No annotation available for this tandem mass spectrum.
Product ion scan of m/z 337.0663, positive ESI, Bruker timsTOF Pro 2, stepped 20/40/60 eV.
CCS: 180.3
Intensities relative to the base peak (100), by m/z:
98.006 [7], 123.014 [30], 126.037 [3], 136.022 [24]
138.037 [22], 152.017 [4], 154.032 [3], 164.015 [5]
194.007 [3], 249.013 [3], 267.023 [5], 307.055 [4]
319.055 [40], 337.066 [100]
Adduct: [M+H]+
Neutral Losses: H2O (water) to 319.055
Formula: C15H13FN2O4S
Smiles: O=C(O)c1ccc(F)c(NC(=O)c2cnc(C3CCCO3)s2)c1
